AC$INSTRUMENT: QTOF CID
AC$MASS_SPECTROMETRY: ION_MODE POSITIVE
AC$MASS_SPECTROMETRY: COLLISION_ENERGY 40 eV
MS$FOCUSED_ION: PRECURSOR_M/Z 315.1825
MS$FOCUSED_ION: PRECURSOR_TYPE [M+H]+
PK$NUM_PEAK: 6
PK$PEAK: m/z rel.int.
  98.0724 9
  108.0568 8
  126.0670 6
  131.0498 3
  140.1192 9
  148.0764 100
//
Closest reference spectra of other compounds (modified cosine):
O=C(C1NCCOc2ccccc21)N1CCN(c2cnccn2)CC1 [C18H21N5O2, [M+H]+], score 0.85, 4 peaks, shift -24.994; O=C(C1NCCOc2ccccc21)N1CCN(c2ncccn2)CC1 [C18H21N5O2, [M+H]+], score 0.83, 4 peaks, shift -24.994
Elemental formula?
C17H22N4O2
The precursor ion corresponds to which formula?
C17H23N4O2+
Please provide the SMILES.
Cc1cc(NC(=O)C2NCCOc3ccccc32)nn1C(C)C
